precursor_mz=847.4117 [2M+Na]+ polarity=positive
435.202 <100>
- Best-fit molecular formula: C22H28N4O4
- Instrument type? Bruker timsTOF Pro 2
- Energy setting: stepped 20/40/60 eV
- CCS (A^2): 286.5
